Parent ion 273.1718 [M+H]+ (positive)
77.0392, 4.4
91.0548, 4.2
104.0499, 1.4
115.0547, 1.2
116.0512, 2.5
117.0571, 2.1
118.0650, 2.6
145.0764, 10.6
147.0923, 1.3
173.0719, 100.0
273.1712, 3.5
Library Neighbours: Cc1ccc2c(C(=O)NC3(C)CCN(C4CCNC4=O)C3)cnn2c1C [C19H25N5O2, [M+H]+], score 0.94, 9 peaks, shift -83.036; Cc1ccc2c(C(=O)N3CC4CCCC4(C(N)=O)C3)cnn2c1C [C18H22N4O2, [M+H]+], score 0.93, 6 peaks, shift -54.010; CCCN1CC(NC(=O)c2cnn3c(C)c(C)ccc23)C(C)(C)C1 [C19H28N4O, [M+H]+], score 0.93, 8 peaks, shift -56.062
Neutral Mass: 272.1637
Candidate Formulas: C15H20N4O (+3.0 ppm), C13H25N2O2P (-3.1 ppm), C9H22F2N4O3 (-5.4 ppm), C14H24O5 (+7.9 ppm), C8H17FN10 (+8.7 ppm); 11 CHNOPSFCl formulas within 10 ppm
Formula: C15H20N4O
Smiles: Cc1ccc2c(C(=O)N3CCCC(N)C3)cnn2c1C
Name: 1-{6,7-dimethylpyrazolo[1,5-a]pyridine-3-carbonyl}piperidin-3-amine
Instrument: Bruker timsTOF Pro 2
Collision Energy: stepped 20/40/60 eV
Ccs: 166.1
